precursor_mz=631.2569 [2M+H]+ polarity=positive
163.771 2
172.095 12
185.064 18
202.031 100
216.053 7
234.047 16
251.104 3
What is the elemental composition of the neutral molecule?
C13H21N3O4S
Proposed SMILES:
CCN(C1CCCCC1)S(=O)(=O)c1cc(C(=O)OC)n[nH]1
Which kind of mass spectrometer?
Bruker timsTOF Pro 2
Which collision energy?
60 eV
Collision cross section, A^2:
240.7
